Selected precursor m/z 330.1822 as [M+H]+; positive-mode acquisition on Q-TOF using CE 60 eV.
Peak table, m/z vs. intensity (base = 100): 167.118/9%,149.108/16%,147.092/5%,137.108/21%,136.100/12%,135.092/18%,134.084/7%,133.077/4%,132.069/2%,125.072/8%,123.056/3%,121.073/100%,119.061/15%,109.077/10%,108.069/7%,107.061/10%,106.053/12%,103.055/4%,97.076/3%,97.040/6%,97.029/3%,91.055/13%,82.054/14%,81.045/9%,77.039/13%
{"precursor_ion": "C18H24N3O3+", "diagnostic_ions": "91.055 = benzyl/tropylium; 77.039 = phenyl", "formula": "C18H23N3O3", "rdbe": "9", "groups": "amide; alcohol; benzene ring; imidazole", "smiles": "CCn1ccnc1C1OCCC1C(=O)NCc1cccc(CO)c1"}
